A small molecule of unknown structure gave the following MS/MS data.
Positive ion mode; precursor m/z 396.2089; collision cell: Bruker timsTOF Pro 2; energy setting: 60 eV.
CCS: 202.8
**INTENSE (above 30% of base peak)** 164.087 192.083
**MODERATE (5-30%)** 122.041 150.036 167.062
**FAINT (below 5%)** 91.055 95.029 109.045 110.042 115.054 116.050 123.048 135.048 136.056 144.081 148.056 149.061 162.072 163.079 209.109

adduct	[M+H]+
formula	C23H26FN3O2
groups	amide; lactam; aniline nitrogen; benzene ring; pyrrolidine; aryl fluoride
smiles	O=C(NC1CCCN(Cc2ccccc2)C1=O)c1ccc(N2CCCC2)c(F)c1
